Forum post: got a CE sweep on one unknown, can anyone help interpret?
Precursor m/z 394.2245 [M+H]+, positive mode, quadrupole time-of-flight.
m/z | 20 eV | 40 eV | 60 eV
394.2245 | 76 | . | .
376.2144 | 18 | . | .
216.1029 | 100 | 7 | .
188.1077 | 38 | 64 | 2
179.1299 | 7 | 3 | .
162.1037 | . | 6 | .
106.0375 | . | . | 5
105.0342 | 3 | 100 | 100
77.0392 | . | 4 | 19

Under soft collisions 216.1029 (C13H14NO2+) leads; under hard collisions 105.0342 (C7H5O+) leads.
formula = C22H27N5O2
smiles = C(=O)(NCc1nnc(C2CC2)n1C1CC1)C1CCCCN1C(=O)c1ccccc1
name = 1-benzoyl-N-[(4,5-dicyclopropyl-4H-1,2,4-triazol-3-yl)methyl]piperidine-2-carboxamide
